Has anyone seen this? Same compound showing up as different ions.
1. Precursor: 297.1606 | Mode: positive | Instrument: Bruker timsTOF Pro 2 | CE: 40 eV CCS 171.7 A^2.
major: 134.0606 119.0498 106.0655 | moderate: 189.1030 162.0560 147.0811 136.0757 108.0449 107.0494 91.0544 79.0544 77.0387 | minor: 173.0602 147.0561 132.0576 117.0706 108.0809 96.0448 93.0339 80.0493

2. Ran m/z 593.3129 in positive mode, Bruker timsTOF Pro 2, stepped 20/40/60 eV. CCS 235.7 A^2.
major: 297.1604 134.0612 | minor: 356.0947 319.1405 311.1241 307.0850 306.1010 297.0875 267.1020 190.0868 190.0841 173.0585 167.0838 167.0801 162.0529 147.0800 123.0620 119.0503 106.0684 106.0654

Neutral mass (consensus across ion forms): 296.1533 from 297.1606 as [M+H]+; 296.1528 from 593.3129 as [2M+H]+
1. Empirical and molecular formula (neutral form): C18H20N2O2
2. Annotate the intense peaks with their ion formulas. from the [2M+H]+ precursor, 297.1604 C18H21N2O2+, 134.0612 C8H8NO+
3. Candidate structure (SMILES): O=C(c1cc[nH]c1C1CC1)N1CCC(Oc2ccccc2)C1
